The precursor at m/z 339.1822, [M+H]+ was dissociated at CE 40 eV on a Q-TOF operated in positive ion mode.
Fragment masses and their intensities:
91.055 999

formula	C19H22N4O2
diagnostic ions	91.055 = benzyl/tropylium
groups	amide, benzene ring, pyrazole
smiles	Cc1cc(C(=O)Nc2cc(C(C)(C)C)nn2Cc2ccccc2)on1
